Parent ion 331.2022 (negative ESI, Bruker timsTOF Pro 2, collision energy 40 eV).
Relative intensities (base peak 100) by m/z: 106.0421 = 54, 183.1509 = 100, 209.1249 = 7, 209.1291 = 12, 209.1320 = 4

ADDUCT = [M-H]-
FORMULA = C19H28N2O3
SMILES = CCCNC(=O)C1(NC(=O)Cc2ccccc2OC)CCCCC1
